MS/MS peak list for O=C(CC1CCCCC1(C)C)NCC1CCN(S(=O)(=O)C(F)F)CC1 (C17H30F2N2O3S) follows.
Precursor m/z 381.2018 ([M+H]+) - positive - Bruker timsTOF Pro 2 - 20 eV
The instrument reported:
peaks <- data.frame(mz_array = c(111.1171, 125.1330, 153.1279, 229.0822, 381.2025),
  intensity_array = c(88, 115, 648, 999, 907),
  ion = c("C8H15+", "C9H17+", "C10H17O+", NA, "C17H31F2N2O3S+"))
